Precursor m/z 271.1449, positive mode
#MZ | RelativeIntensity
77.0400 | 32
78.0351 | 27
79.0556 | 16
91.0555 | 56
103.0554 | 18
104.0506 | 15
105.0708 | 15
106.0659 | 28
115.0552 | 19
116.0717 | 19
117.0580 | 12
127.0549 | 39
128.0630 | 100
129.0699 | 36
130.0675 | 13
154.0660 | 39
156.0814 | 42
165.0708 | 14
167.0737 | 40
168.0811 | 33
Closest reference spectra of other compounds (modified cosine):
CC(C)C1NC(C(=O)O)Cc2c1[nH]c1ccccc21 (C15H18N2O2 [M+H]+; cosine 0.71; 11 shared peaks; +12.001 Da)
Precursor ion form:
[M+H]+
Based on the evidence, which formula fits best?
C16H18N2O2
Deduce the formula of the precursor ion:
C16H19N2O2+
Give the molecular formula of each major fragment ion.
168.0811 C12H10N+, 167.0737 C12H9N+, 156.0814 C11H10N+, 154.0660 C11H8N+, 106.0659 C7H8N+, 91.0555 C7H7+, 78.0351 C5H4N+, 77.0400 C6H5+
Seeing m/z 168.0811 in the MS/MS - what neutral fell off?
C4H9NO2
double_bond_equivalents:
9
Canonical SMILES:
COCC(=O)N1CCn2cccc2C1c1ccccc1
So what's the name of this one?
2-methoxy-1-{1-phenyl-1H,2H,3H,4H-pyrrolo[1,2-a]pyrazin-2-yl}ethan-1-one
Instrument:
Bruker timsTOF Pro 2
Which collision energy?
60 eV
CCS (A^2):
162.3
